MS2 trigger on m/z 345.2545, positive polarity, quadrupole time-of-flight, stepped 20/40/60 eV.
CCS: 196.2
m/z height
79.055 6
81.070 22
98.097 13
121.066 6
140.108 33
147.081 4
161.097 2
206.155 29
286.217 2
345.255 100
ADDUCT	[M+H]+
NEUTRAL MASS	344.2464
FORMULA	C21H32N2O2
FRAGMENTS	206.155 C13H20NO+, 140.108 C8H14NO+, 121.066 C8H9O+, 98.097 C6H12N+, 81.070 C6H9+
GROUPS	amide; methoxy; tertiary amine; benzene ring; piperidine
SMILES	COc1cccc(CC2CCN(C3CCC(NC(C)=O)CC3)CC2)c1
